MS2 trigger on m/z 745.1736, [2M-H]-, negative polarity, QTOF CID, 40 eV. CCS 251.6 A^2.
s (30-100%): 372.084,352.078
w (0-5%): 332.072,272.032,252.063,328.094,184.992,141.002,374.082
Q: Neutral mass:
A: 373.0908
Q: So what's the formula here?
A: C15H17F2N3O4S
Q: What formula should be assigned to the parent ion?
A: C30H33F4N6O8S2-
Q: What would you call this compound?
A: 3-{[3-(difluoromethyl)-1-(2-methylpropyl)-1H-pyrazol-4-yl]sulfamoyl}benzoic acid
Q: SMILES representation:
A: CC(C)Cn1cc(NS(=O)(=O)c2cccc(C(=O)O)c2)c(C(F)F)n1
